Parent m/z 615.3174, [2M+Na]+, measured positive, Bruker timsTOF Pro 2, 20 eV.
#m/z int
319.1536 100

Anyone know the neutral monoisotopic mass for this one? 296.1637. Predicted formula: C17H20N4O.
